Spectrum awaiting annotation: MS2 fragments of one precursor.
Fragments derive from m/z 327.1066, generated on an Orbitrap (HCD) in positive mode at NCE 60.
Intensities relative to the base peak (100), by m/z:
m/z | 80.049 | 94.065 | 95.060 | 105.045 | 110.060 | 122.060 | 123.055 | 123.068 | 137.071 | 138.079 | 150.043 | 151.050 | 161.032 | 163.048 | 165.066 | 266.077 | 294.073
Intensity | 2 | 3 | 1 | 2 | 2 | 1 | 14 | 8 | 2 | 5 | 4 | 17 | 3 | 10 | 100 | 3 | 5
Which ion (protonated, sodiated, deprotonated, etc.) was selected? [M+H]+
Exact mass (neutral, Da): 326.0991
Ion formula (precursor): C14H14F3N4O2+
Identify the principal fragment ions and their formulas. 165.066 C8H9N2O2+; 163.048 C6H6F3N2+; 151.050 C7H7N2O2+; 138.079 C7H10N2O+; 123.055 C6H7N2O+
Formula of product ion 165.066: C8H9N2O2+
Neutral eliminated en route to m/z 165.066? C6H5F3N2
Molecular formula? C14H13F3N4O2
How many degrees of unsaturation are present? 9
Moieties: amide; methoxy; pyridine; pyrimidine; trifluoromethyl
Deduced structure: c1(OC)cc(CNC(=O)c2cc(C(F)(F)F)nc(C)n2)ccn1
